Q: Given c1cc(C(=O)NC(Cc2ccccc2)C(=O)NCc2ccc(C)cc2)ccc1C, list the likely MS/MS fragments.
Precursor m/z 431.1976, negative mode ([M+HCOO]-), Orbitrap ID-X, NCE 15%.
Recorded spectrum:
strong (>30%): 385.1892
medium (5-30%): 44.9976 61.9876 250.1218
weak (<5%): 134.0601
